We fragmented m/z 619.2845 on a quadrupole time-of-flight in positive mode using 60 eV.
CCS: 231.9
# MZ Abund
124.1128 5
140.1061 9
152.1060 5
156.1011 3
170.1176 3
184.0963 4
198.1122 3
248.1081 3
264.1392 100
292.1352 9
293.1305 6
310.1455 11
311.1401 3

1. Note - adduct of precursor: [2M+H]+
2. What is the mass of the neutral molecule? 309.1376
3. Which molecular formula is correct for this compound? C16H20FNO4
4. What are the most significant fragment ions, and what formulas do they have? 264.1392 C15H19FNO2+, 140.1061 C8H14NO+, 124.1128 C8H14N+
5. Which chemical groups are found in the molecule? carboxylic acid, amide, benzene ring, aryl fluoride
6. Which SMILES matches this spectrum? O=C(O)CC1CCCN(C(=O)COc2cccc(F)c2)CC1
